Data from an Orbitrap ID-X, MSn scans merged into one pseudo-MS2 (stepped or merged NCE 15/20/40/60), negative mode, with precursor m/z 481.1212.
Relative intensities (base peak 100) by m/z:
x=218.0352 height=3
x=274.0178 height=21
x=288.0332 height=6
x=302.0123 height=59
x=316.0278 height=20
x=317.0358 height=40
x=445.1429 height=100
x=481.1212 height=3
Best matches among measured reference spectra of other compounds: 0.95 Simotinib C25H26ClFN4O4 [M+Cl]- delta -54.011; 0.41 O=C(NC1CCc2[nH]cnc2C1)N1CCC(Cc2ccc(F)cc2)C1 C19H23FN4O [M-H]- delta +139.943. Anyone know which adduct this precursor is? [M+Cl]-. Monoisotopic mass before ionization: 446.1521. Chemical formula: C22H24ClFN4O3. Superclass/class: Organoheterocyclic compounds > Diazanaphthalenes > Benzodiazines. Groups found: methoxy, tertiary amine, aniline nitrogen, benzene ring, morpholine, pyrimidine, aryl fluoride. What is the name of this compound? Gefitinib. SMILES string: COc1cc2ncnc(Nc3ccc(F)c(Cl)c3)c2cc1OCCCN1CCOCC1.
